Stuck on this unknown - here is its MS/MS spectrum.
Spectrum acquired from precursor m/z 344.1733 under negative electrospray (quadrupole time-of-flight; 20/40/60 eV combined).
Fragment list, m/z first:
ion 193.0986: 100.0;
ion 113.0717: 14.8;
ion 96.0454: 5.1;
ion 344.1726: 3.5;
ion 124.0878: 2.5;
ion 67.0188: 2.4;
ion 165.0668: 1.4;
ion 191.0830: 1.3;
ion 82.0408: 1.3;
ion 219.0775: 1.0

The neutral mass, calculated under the [M-H]- assumption, is 344.1733 + 1.0073 = 345.1806 Da.
Mass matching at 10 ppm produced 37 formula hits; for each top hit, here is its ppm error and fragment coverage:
C17H23N5O3 +1.4 ppm, 100%
C14H24FN5O4 -1.9 ppm, 99%
C12H24ClN9O +3.9 ppm, 100%
C11H24N9O2P +4.4 ppm, 100%
C15H22F3N5O +8.5 ppm, 100%
Parsimony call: C17H23N5O3 (+1.4 ppm, RDBE 9) beats C12H24ClN9O, which covers the fragments equally but needs more heteroatom kinds.
Annotated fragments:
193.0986 C10H13N2O2-, loss of C7H9N3O
113.0717 C5H9N2O-, loss of C12H13N3O2
96.0454 C5H6NO-, loss of C12H16N4O2
Matched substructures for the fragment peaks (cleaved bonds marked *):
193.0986 *N1CCCC1C(=O)NCc1ccco1
96.0454 *NCc1ccco1
Conclusion: N2-[(furan-2-yl)methyl]-N1-(1-propyl-1H-pyrazol-5-yl)pyrrolidine-1,2-dicarboxamide, C17H23N5O3, CCCn1nccc1NC(=O)N1CCCC1C(=O)NCc1ccco1.
